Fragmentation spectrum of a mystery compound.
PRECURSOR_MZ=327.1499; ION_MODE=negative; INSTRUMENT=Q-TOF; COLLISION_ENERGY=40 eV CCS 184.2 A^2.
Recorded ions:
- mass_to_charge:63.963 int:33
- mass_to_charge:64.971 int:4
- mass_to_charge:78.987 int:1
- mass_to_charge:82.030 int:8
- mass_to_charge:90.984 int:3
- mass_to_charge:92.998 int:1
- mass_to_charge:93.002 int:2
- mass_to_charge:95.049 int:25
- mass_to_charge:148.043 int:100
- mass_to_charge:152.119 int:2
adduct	[M-H]-
formula	C14H24N4O3S
smiles	CCC(C)n1nc(NC(=O)N2CCCS(=O)(=O)CC2)cc1C
